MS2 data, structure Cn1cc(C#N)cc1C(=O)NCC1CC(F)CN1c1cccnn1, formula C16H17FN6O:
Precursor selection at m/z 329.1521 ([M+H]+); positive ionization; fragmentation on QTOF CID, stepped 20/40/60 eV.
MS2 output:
strong (30-100%): 133.041 [C7H5N2O+] / 160.088 / 223.100 [C10H12FN4O+] / 329.153 [C16H18FN6O+] | medium (5-30%): 78.035 / 105.046 / 180.094 [C9H11FN3+] / 309.147 [C16H17N6O+]
Ion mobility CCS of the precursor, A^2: 181.1
